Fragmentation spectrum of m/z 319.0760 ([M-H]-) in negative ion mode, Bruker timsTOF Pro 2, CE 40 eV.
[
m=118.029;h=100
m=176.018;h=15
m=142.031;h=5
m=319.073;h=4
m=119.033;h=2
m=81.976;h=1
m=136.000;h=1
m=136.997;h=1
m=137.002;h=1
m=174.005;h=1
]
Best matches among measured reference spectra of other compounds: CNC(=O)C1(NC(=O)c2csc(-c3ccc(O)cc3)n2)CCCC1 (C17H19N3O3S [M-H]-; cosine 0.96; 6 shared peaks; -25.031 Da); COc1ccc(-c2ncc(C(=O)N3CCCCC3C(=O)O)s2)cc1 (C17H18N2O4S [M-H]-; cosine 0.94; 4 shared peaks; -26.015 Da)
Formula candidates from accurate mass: C9H15F3N2O7 (+0.4 ppm), C15H16N2O4S (+0.6 ppm), C18H13ClN4 (+1.3 ppm), C12H17FN2O5S (-3.0 ppm); 79 CHNOPSFCl formulas within 10 ppm
State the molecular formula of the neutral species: C15H16N2O4S
What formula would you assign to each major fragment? 176.018 C9H6NOS-
How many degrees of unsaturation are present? 9
Structure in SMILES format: c1(-c2nc(C(=O)NC3(CO)CCOC3)cs2)ccc(O)cc1
